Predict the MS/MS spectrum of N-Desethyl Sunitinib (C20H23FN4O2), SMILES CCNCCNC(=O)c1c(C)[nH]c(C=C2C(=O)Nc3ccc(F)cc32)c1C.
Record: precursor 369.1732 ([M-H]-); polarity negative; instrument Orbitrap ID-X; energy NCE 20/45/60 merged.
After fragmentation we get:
369.171:1.000(C20H22FN4O2-) 255.093:0.616 41.998:0.142(CNO-) 149.028:0.043 212.075:0.037(C13H9FN2-) 94.066:0.033(C6H8N-) 296.083:0.028 240.070:0.026(C14H9FN2O-) 227.098:0.022(C14H12FN2-)
